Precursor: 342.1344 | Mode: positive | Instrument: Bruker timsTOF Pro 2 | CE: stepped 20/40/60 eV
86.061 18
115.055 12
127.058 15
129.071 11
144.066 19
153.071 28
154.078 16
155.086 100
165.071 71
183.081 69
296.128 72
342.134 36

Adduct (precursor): [M+H]+. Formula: C19H19NO5. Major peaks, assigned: 296.128 C18H18NO3+, 183.081 C13H11O+, 165.071 C13H9+, 155.086 C12H11+, 153.071 C12H9+. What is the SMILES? O=C(O)C1COCCN1C(=O)COc1ccccc1-c1ccccc1.
